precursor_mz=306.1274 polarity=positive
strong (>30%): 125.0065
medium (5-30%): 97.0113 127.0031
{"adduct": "[M+H]+", "formula": "C15H19N3O2S", "smiles": "Cc1cscc1C(=O)NC1CCOC1c1cnn(C)c1C", "instrument": "Bruker timsTOF Pro 2", "collision_energy": "40 eV", "ccs": "174.9"}
